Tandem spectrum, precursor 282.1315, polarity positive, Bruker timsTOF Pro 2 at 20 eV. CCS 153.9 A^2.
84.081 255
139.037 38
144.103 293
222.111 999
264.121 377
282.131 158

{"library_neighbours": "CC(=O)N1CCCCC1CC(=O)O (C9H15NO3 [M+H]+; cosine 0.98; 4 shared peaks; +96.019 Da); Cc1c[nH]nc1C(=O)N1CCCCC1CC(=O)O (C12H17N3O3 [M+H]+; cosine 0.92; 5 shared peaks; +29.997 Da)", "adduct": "[M+H]+", "formula": "C12H18F3NO3", "fragments": "264.121 C12H17F3NO2+; 222.111 C10H15F3NO+; 144.103 C7H14NO2+; 139.037 C5H6F3O+; 84.081 C5H10N+", "diagnostic_ions": "84.081 = tetrahydropyridinium (piperidine type)", "smiles": "CC(CC(=O)N1CCCCC1CC(=O)O)C(F)(F)F", "name": "2-[1-(4,4,4-trifluoro-3-methylbutanoyl)piperidin-2-yl]acetic acid"}
